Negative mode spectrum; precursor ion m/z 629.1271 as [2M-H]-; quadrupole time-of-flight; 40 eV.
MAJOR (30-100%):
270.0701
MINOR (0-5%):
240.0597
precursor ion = C28H29Cl2F2N2O8-
fragments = 270.0701 C13H14ClFNO2-
formula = C14H15ClFNO4
rdbe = 7
groups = carboxylic acid, amide, benzene ring, aryl fluoride, aryl chloride
smiles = O=C(NC(C(=O)O)c1ccc(Cl)c(F)c1)C1CCOCC1
name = 2-(4-chloro-3-fluorophenyl)-2-[(oxan-4-yl)formamido]acetic acid
